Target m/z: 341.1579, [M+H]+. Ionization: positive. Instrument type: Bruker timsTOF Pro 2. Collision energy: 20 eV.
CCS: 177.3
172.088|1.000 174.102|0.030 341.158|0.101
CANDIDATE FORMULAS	C16H19F3N4O (-1.4 ppm), C10H21F5N4O3 (-8.1 ppm), C19H23F3S (+9.9 ppm); 55 CHNOPSFCl formulas within 10 ppm
FORMULA	C16H19F3N4O
FRAGMENTS	174.102 C10H12N3+
SMILES	Cn1cc(CN2CCC(O)(C(F)(F)F)CC2)c(-c2cccnc2)n1
